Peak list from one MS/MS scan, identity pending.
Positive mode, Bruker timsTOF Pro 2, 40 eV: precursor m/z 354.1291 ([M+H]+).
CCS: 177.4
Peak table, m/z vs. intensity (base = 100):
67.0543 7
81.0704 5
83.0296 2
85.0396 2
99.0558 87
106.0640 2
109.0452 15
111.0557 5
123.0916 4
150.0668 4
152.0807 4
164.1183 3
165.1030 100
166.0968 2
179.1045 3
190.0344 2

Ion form [M+H]+; neutral M computed as 354.1291 - 1.0073 = 353.1218.
Formula: C16H20FN3O3S, +2.5 ppm, RDBE 8 (one of 81 candidates at 10 ppm).
Identify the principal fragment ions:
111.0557 C5H7N2O+, loss of C11H14FNO2S
109.0452 C7H6F+, loss of C9H15N3O3S; fluorobenzyl
99.0558 C4H7N2O+, loss of C12H14FNO2S
81.0704 C6H9+, loss of C10H12FN3O3S
67.0543 C5H7+, loss of C11H14FN3O3S
Bond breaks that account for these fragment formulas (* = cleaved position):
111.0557 *C(*)Cc1nnc(C)o1
109.0452 *c1cc(F)ccc1C
99.0558 *Cc1nnc(C)o1
81.0704 *CC1CCC(*)C1
Assigned: 5-fluoro-2-methyl-N-[(1S,3R)-3-[(5-methyl-1,3,4-oxadiazol-2-yl)methyl]cyclopentyl]benzene-1-sulfonamide / C16H20FN3O3S / Cc1nnc(CC2CCC(NS(=O)(=O)c3cc(F)ccc3C)C2)o1
